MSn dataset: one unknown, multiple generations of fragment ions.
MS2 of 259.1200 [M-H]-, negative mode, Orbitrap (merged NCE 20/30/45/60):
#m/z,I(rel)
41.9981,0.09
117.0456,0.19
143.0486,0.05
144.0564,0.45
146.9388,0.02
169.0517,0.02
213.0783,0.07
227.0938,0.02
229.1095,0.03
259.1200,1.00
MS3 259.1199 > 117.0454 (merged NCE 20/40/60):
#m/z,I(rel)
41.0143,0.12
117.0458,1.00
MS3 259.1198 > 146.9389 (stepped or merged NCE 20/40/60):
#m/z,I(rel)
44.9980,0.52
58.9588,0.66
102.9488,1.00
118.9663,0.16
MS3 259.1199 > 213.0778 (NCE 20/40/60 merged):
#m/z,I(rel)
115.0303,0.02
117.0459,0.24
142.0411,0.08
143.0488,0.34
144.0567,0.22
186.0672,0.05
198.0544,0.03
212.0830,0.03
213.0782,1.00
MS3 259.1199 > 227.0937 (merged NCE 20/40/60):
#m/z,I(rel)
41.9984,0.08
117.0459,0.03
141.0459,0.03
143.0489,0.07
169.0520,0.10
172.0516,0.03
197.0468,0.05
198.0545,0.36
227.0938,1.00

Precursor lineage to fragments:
C13H15N4O2- -(C2H6O)-> C11H9N4O-
C13H15N4O2- -(CH4O)-> C12H11N4O-
- Elemental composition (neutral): C13H16N4O2
- Tentative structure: CCC(CO)NC(=O)c1ccc2c(N)ncnc2c1
